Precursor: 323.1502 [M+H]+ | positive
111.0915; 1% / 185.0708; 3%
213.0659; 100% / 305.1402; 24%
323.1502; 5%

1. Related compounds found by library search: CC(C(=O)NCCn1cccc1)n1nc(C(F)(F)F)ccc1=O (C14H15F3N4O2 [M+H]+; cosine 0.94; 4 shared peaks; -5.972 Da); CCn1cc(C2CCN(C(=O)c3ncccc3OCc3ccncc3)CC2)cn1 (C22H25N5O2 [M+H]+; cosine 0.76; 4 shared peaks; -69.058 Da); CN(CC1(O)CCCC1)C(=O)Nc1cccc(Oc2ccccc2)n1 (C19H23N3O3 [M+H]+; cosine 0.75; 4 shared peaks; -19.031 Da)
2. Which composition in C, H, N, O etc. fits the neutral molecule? C18H18N4O2
3. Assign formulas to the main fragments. 305.1402 C18H17N4O+, 213.0659 C12H9N2O2+
4. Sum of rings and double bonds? 12
5. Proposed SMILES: n1(CCNC(=O)Cn2cc(-c3ccccc3)ncc2=O)cccc1
6. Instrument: Orbitrap ID-X
7. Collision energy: 15% (normalized)
